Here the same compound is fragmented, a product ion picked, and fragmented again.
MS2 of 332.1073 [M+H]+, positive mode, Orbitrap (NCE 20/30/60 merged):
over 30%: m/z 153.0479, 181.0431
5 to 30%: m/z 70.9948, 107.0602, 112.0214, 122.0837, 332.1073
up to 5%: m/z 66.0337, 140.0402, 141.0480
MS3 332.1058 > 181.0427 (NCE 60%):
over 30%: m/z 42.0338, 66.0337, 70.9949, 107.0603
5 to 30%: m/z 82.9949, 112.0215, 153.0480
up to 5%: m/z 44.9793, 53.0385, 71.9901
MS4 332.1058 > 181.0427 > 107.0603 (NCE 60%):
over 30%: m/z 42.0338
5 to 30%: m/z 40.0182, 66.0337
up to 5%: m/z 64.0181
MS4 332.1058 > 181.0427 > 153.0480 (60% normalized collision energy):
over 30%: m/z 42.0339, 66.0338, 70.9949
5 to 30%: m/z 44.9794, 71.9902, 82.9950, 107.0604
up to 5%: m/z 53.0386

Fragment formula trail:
C16H18N3O3S+ -(C8H9NO2)-> C8H9N2OS+ -(C2H2OS)-> C6H7N2+
C16H18N3O3S+ -(C8H9NO2)-> C8H9N2OS+ -(CO)-> C7H9N2S+
1. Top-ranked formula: C16H17N3O3S
2. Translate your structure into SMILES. COC(=O)c1cccc(NC(=O)CSc2cc(C)nc(C)n2)c1
